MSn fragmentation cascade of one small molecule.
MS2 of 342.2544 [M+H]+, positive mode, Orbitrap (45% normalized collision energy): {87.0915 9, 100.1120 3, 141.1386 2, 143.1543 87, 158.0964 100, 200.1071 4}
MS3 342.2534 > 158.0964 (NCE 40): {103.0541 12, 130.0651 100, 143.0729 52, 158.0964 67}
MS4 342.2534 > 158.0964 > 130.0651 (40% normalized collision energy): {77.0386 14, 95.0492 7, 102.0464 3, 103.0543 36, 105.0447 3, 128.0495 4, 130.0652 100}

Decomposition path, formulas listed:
C21H32N3O+ -(C10H20N2O)-> C11H12N+ -(C2H4)-> C9H8N+
1. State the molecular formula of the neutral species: C21H31N3O
2. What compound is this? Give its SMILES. CCn1ccc2ccc(CCC(=O)N3CCN(CC(C)C)CC3)cc21
3. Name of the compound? 3-(1-ETHYL-1H-INDOL-6-YL)-1-[4-(2-METHYLPROPYL)PIPERAZIN-1-YL]PROPAN-1-ONE
